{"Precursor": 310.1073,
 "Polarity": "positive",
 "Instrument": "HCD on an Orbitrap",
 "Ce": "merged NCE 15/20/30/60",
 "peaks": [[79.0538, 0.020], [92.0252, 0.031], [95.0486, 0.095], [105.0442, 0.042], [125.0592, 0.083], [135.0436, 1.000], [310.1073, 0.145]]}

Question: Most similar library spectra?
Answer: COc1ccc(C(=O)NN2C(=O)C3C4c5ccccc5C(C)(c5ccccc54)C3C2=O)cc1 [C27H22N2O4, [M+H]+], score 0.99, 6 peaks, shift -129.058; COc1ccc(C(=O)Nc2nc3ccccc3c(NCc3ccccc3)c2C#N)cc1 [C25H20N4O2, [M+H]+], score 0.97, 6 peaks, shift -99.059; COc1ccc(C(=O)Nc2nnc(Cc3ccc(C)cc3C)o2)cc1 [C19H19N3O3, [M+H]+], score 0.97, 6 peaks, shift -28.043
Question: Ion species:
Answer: [M+H]+
Question: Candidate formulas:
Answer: C18H15NO4 (-0.3 ppm), C11H21ClN3O3P (-2.9 ppm), C12H16N5O3P (+3.1 ppm), C7H18ClF2N5O4 (-4.9 ppm); 26 CHNOPSFCl formulas within 5 ppm
Question: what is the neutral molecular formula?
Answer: C18H15NO4
Question: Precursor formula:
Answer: C18H16NO4+
Question: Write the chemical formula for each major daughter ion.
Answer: 135.0436 C8H7O2+, 125.0592 C7H9O2+, 95.0486 C6H7O+
Question: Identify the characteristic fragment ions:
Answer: 135.0436 = methylenedioxybenzyl or methoxybenzoyl
Question: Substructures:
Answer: ester; methoxy; benzene ring; pyridine
Question: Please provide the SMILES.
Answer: COc1ccc(C(=O)Oc2cc(=O)n(C)c3ccccc23)cc1
